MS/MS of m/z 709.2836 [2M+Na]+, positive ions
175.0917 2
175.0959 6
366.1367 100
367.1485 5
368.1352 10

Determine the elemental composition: C17H21N5OS. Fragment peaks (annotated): 366.1367 C17H21N5NaOS+, 175.0959 C7H12N4Na+. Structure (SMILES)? CN(Cc1nnc2n1CCC2)C(=O)NC1CCSc2ccccc21. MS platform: Bruker timsTOF Pro 2. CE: stepped 20/40/60 eV. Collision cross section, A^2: 256.8.
